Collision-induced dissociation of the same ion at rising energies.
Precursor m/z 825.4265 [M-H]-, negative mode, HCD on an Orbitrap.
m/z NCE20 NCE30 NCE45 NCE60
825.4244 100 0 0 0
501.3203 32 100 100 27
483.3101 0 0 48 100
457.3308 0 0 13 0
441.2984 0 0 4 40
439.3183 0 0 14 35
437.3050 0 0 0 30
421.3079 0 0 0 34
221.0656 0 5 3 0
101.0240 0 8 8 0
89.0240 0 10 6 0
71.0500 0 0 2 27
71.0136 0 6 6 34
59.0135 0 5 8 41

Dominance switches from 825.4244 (C42H65O16-) to 483.3101 (C30H43O5-) across the collision energy range.
formula: C42H66O16
smiles: CC1CCC2(C(=O)OC3OC(COC4OC(CO)C(O)C(O)C4O)C(O)C(O)C3O)CCC3(C)C(=CCC4C5(C)CCC(O)C(C)(C(=O)O)C5CCC43C)C2C1(C)O
